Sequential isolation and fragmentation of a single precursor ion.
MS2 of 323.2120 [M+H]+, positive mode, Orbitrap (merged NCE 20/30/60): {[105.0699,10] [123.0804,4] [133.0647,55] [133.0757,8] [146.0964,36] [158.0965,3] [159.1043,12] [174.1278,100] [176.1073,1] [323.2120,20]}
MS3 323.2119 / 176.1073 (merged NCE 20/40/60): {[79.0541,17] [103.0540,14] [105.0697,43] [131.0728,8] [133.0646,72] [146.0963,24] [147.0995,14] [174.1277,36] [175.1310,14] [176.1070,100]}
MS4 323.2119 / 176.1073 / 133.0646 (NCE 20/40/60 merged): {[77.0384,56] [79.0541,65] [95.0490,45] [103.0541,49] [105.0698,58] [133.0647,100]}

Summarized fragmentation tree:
C21H27N2O+, minus C10H13N gives C11H14NO+, minus C2H5N gives C9H9O+
Write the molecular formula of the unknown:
C21H26N2O
Can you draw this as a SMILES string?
Cc1ccc(C(=O)NCCc2ccc3c(c2)CCCN3C)cc1C
